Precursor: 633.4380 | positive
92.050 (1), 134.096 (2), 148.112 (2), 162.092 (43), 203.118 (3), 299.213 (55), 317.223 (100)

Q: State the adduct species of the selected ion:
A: [2M+H]+
Q: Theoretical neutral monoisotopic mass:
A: 316.2151
Q: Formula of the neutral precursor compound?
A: C19H28N2O2
Q: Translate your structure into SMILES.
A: CC(C)Nc1cccc(C(=O)N2CCC3(O)CCCCC3C2)c1
Q: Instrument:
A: Bruker timsTOF Pro 2
Q: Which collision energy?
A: stepped 20/40/60 eV
Q: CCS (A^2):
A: 258.9
